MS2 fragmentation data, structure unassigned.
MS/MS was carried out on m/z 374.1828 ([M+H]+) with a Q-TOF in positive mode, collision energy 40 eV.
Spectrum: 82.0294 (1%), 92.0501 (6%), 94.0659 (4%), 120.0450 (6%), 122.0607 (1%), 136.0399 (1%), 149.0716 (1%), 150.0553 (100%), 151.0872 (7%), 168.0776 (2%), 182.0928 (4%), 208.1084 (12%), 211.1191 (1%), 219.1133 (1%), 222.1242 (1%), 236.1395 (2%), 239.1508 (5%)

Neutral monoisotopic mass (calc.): 373.1750. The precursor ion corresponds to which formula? C18H24N5O4+. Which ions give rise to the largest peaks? 208.1084 C10H14N3O2+; 182.0928 C8H12N3O2+; 151.0872 C8H11N2O+; 150.0553 C8H8NO2+; 120.0450 C7H6NO+; 94.0659 C6H8N+; 92.0501 C6H6N+. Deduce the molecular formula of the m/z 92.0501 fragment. C6H6N+. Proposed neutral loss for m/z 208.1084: C8H10N2O2. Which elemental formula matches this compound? C18H23N5O4. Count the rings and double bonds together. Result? 10. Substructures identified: amide; methoxy; aniline nitrogen; pyridine; pyrrolidine; pyrimidine. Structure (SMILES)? COc1nc(C)ccc1C(=O)NC1CCN(c2cc(=O)n(C)c(=O)n2C)C1.
